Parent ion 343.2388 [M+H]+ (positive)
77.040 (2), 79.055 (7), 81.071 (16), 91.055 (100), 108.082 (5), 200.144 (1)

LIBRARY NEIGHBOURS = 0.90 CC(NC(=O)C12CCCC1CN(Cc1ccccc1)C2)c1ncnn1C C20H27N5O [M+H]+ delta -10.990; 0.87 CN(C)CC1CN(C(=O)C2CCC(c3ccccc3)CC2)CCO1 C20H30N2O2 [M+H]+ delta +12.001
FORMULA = C21H30N2O2
FRAGMENTS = 108.082 C7H10N+, 91.055 C7H7+, 81.071 C6H9+, 79.055 C6H7+
DIAGNOSTIC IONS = 91.055 = benzyl/tropylium
GROUPS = amide, alcohol, tertiary amine, benzene ring, pyrrolidine
SMILES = O=C(NC1CCC2CN(Cc3ccccc3)CC21)C1CCC(O)CC1
INSTRUMENT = Bruker timsTOF Pro 2
COLLISION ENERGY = 60 eV
CCS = 190.5
